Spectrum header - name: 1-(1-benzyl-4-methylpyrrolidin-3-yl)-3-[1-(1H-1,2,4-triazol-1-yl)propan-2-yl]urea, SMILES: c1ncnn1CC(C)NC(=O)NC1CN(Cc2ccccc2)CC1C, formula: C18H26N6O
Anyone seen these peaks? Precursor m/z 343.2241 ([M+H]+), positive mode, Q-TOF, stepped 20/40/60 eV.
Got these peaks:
ABUNDANT [> 30 %]: 91.055 [C7H7+], 191.155 [C12H19N2+], 217.134 [C13H17N2O+], 343.225 [C18H27N6O+] | LESS ABUNDANT [5–30 %]: 174.128 [C12H16N+] | LOW ABUNDANCE [≤ 5 %]: 125.072 [C6H9N2O+], 127.097 [C5H11N4+], 274.191 [C16H24N3O+]
CCS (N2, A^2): 181.6
